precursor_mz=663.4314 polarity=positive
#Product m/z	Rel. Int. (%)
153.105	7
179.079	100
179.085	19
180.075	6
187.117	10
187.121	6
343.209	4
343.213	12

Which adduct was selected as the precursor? [2M+Na]+
Give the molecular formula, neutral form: C17H28N4O2
Exercise: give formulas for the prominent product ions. 187.121 C10H16N2Na+, 180.075 C6H11N3NaO2+
Structure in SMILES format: CC(C)C(=O)NCCNC(=O)NC(CN(C)C)c1ccccc1
Instrument: Bruker timsTOF Pro 2
Which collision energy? 60 eV
Collision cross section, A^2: 265.1
